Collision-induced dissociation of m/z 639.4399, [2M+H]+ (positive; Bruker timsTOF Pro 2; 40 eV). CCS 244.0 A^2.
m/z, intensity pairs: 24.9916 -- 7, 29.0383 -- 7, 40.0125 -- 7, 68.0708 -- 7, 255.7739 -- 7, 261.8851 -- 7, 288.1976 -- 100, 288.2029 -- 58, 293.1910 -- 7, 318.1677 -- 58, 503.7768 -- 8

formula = C19H29NO3
smiles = COC(C)(C(=O)NCC1CCCOC1C(C)C)c1ccccc1
name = 2-methoxy-2-phenyl-N-{[2-(propan-2-yl)oxan-3-yl]methyl}propanamide
